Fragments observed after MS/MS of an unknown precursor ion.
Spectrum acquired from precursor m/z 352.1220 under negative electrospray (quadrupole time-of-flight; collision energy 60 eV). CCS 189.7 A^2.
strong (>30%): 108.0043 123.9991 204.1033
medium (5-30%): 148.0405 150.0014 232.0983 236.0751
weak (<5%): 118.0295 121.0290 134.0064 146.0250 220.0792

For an [M-H]- ion, the uncharged species has mass 352.1220 + 1.0073 = 353.1293 Da.
A 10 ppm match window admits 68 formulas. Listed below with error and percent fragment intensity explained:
C17H23NO5S -1.2 ppm, 100%
C15H17F2N5O3 -1.9 ppm, 100%
C18H19N5OS -5.0 ppm, 100%
The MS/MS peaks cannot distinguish C17H23NO5S from C15H17F2N5O3. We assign C17H23NO5S (-1.2 ppm error, RDBE 7).
My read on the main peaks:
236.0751 C12H14NO2S-, loss of C5H8O3
232.0983 C13H14NO3-, loss of C4H8O2S
204.1033 C12H14NO2-, loss of C5H8O3S
123.9991 C6H4OS-, loss of C11H18NO4
108.0043 C6H4S-, loss of C11H18NO5
Putative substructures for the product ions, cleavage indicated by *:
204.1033 *c1ccc(C(=O)N(*)C2CCOCC2)cc1
123.9991 *c1ccc(S(*)=O)cc1
Verdict: CC(C)S(=O)c1ccc(C(=O)N(CC(=O)O)C2CCOCC2)cc1 (formula C17H23NO5S).
